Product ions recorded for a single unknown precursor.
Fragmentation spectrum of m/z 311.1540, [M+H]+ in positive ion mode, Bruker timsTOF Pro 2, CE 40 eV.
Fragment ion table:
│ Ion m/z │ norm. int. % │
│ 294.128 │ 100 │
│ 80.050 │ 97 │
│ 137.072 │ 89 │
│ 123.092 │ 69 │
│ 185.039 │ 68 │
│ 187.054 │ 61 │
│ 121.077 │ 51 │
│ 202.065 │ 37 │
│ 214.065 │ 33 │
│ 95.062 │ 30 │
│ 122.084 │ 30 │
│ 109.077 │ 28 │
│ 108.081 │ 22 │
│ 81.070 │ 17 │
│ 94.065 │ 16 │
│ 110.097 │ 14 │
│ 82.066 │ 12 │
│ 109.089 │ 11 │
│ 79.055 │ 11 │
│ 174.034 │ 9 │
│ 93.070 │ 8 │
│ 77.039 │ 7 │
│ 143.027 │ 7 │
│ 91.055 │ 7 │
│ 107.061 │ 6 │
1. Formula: C14H22N4O2S
2. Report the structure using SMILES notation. Cn1nc(C2CC2)cc1S(=O)(=O)N1CC2CCCC2(N)C1
